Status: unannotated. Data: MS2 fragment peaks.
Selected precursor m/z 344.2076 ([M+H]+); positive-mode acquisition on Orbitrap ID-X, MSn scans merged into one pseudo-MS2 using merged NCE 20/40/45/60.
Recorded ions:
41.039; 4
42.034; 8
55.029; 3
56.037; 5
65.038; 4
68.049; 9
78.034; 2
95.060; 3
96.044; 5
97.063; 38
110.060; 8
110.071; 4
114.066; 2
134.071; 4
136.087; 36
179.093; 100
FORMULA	C18H25N5O2
SMILES	Cc1nc2n(n1)CC(NC(=O)Nc1cccc(OCC(C)C)c1)CC2
